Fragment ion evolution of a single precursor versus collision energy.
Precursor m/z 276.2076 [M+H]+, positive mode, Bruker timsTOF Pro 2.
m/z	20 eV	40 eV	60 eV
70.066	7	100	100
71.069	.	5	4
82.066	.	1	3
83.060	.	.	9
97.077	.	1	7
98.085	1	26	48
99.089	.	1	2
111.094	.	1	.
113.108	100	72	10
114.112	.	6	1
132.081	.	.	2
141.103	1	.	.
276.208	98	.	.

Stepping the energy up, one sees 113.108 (C6H13N2+) lose its lead to 70.066 (C4H8N+).
1. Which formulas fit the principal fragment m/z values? 113.108 C6H13N2+, 98.085 C5H10N2+, 70.066 C4H8N+
2. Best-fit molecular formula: C16H25N3O
3. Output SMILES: CC(C)c1cccc(NC(=O)CN2CCN(C)CC2)c1
